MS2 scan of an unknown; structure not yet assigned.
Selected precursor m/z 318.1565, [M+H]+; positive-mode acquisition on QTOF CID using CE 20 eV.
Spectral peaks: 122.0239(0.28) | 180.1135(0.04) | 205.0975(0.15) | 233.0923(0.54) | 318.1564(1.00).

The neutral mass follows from [M+H]+ as 318.1565 - 1.0073 = 317.1492 Da.
Searched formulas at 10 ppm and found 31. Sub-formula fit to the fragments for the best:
C15H19N5O3 +1.4 ppm, 100%
C10H20ClN9O +4.1 ppm, 100%
C9H20N9O2P +4.6 ppm, 100%
Parsimony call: C15H19N5O3 (+1.4 ppm, RDBE 9) beats C10H20ClN9O, which covers the fragments equally but needs more heteroatom kinds.
Proposed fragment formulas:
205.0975 C11H13N2O2+, loss of C4H7N3O
180.1135 C9H14N3O+, loss of C6H6N2O2
122.0239 C6H4NO2+, loss of C9H16N4O
Structural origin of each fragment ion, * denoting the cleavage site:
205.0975 *C1CCCN(C(=O)c2cncc(O)c2)C1
180.1135 *CCCC(C*)c1nc(N(C)C)no1
122.0239 *C(=O)c1cncc(O)c1
Output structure CN(C)c1noc(C2CCCN(C(=O)c3cncc(O)c3)C2)n1, formula C15H19N5O3.
Isomers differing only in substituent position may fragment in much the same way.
